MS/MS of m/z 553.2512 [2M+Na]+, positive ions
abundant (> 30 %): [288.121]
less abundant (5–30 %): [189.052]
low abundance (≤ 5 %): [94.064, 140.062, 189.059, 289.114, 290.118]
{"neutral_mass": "265.1314", "formula": "C14H19NO4", "rdbe": "6", "smiles": "c1ccc(C(=O)NC(C(=O)O)C(C)C)c(OCC)c1", "instrument": "Bruker timsTOF Pro 2", "collision_energy": "40 eV", "ccs": "234.7"}
